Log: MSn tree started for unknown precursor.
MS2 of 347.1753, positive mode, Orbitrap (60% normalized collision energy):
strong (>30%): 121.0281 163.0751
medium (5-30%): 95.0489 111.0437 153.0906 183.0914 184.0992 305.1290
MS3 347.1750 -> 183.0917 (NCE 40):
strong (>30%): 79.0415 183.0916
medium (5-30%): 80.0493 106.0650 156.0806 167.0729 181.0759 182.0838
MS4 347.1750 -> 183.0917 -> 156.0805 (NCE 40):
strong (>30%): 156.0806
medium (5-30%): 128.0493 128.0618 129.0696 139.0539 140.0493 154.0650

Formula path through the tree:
C22H23N2O2+ -(C10H12O2)-> C12H11N2+ -(CHN)-> C11H10N+
Question: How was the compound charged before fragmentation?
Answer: [M+H]+
Question: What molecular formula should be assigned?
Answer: C22H22N2O2
Question: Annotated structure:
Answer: c1cnccc1Cc1ccc(NC(=O)c2cccc(OCCC)c2)cc1
